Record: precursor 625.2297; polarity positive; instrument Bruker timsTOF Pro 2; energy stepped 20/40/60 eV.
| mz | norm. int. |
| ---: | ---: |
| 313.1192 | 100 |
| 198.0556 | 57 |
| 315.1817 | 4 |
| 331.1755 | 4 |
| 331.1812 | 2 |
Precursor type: [2M+H]+
Formula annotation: C17H16N2O4
Total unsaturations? 11
Resolved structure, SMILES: O=C(O)C1CCN(C(=O)c2ccccc2Oc2cccnc2)C1
